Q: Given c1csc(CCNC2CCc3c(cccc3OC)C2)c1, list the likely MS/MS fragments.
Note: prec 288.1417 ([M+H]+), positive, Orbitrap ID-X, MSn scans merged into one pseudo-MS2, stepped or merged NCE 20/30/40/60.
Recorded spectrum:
{[65.0385, 56] | [91.0541, 190] | [103.0542, 112] | [107.0491, 52] | [111.0263, 126] | [121.0648, 121] | [128.0620, 48] | [131.0491, 132] | [146.0726, 167] | [161.0962, 1000] | [190.1228, 101] | [288.1417, 340]}
